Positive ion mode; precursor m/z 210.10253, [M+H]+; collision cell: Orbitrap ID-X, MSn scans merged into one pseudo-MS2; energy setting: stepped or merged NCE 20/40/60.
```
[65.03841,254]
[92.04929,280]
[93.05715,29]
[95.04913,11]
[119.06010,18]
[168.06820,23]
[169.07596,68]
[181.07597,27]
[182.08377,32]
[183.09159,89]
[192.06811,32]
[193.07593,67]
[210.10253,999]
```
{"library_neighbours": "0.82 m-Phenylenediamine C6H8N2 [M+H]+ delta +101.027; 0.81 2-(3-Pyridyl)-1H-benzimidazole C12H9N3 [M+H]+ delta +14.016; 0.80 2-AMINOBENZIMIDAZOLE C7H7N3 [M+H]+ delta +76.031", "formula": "C13H11N3", "fragments": "193.07593 C13H9N2+; 192.06811 C13H8N2+; 92.04929 C6H6N+", "smiles": "Nc1ccccc1-c1nc2ccccc2[nH]1"}
